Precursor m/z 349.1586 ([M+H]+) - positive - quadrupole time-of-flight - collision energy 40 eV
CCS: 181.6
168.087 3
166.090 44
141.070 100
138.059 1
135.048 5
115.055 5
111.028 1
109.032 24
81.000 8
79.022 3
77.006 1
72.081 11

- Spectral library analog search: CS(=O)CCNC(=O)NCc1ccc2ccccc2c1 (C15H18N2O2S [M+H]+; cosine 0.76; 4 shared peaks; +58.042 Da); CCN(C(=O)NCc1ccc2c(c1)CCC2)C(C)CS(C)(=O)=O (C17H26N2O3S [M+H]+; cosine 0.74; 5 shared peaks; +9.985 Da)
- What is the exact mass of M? 348.1508
- Determine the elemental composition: C18H24N2O3S
- Peak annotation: 166.090 C6H16NO2S+; 141.070 C11H9+; 109.032 C3H9O2S+; 81.000 CH5O2S+; 72.081 C4H10N+
- Which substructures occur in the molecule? sulfone, urea, benzene ring
- Can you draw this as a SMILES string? CCS(=O)(=O)CC(C)N(C)C(=O)NCc1cccc2ccccc12
